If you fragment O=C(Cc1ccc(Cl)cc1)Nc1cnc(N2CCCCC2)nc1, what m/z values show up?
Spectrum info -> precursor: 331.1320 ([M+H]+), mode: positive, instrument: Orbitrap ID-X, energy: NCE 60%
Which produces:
69.0697 14
96.0555 15
111.0665 21
123.0664 100
125.0152 17
177.1136 12
179.1292 15
263.0695 13
275.0698 68
301.0854 26
329.1166 32
331.1323 22
